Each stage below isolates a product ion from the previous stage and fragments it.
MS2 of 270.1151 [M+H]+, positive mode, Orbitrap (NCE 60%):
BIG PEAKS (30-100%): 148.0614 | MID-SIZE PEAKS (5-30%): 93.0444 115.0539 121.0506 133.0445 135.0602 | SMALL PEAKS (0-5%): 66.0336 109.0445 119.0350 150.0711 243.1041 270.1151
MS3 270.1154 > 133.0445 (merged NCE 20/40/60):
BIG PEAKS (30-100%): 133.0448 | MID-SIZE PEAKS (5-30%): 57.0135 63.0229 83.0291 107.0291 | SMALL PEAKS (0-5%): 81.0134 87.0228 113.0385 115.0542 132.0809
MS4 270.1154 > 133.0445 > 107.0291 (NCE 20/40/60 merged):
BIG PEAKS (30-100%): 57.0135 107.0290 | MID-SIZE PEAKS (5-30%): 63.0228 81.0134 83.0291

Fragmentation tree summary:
C14H13FN5+ -(C5H7N5)-> C9H6F+ -(C2H2)-> C7H4F+
Formula: C14H12FN5
Smiles: Fc1cccc2c1CN(c1ncnc3[nH]ncc13)CC2
